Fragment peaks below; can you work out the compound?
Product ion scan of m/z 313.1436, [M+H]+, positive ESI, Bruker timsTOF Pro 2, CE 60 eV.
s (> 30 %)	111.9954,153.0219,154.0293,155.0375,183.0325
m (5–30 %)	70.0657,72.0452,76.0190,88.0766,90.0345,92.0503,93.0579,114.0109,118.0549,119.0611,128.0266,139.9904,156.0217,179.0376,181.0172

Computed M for [M+H]+: 313.1436 - 1.0073 = 312.1363
Accurate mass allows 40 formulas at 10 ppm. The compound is C14H21ClN4O2 (+3.3 ppm, 6 rings plus double bonds).
Peak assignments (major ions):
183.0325 C8H8ClN2O+, loss of C6H14N2O
155.0375 C7H8ClN2+, loss of C7H14N2O2
153.0219 C7H6ClN2+, loss of C7H16N2O2
119.0611 C7H7N2+, loss of C7H15ClN2O2
111.9954 C5H3ClN+, loss of C9H19N3O2
Best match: CN(C)C(=O)c1cnc(N2CCN(CCO)CC2)c(Cl)c1 [C14H21ClN4O2]
